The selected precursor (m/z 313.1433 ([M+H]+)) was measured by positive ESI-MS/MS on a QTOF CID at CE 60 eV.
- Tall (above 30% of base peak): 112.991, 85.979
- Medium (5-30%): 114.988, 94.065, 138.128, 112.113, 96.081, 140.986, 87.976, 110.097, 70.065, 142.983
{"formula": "C14H21ClN4O2", "name": "5-chloro-N-[2-hydroxy-3-(4-methylpiperidin-1-yl)propyl]pyrimidine-4-carboxamide", "smiles": "CC1CCN(CC(O)CNC(=O)c2ncncc2Cl)CC1"}
